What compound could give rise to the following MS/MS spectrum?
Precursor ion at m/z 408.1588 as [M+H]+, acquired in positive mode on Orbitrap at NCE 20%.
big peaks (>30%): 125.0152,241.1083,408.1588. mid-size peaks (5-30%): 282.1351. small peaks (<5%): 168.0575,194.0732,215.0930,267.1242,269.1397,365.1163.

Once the [M+H]+ adduct is accounted for, M = 408.1588 - 1.0073 = 407.1515 Da.
formula_candidates=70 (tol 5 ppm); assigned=C22H22ClN5O; error=+0.6 ppm; rdbe=14
Going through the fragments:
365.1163 C20H18ClN4O+, loss of C2H5N
282.1351 C15H16N5O+, loss of C7H7Cl
241.1083 C13H13N4O+, loss of C9H10ClN
194.0732 C11H13ClN+, loss of C11H10N4O
125.0152 C7H6Cl+, loss of C15H17N5O; chlorobenzyl
The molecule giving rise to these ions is Cc1cc(C)c2c(n1)oc1c(N3CCN(Cc4ccc(Cl)cc4)CC3)ncnc12 (C22H22ClN5O).
